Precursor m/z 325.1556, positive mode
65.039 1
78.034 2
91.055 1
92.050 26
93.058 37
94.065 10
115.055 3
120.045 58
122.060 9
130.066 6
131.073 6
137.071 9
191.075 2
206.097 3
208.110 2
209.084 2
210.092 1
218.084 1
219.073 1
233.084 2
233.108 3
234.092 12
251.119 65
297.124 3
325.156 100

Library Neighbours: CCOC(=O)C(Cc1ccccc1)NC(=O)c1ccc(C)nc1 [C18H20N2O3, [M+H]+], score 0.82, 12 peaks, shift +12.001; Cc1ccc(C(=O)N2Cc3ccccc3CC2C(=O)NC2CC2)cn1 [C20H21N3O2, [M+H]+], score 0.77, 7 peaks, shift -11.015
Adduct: [M+H]+
Formula: C19H20N2O3
Fragments: 251.119 C16H15N2O+; 234.092 C16H12NO+; 120.045 C7H6NO+; 93.058 C6H7N+; 92.050 C6H6N+
Name: ethyl 2-(6-methylpyridine-3-amido)-2,3-dihydro-1H-indene-2-carboxylate
Smiles: CCOC(=O)C1(NC(=O)c2ccc(C)nc2)Cc2ccccc2C1
Instrument: Bruker timsTOF Pro 2
Collision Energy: 20/40/60 eV combined
Ccs: 187.7
